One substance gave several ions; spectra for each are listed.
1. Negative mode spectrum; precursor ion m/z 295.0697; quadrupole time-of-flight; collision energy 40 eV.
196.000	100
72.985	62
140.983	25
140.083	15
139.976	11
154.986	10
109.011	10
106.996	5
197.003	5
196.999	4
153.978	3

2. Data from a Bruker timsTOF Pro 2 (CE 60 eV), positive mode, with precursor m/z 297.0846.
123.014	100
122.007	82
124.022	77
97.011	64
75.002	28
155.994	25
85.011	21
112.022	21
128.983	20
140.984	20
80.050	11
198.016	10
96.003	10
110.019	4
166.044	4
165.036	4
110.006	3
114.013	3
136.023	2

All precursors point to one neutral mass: 296.0770 from 295.0697 as [M-H]-, 296.0773 from 297.0846 as [M+H]+.
1. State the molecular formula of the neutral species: C12H16N4OS2
2. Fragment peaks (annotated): from the [M-H]- precursor, 196.000 C7H6N3S2-
3. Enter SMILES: C(C)C(C)NC(=O)Nc1nc(-c2sccc2C)ns1
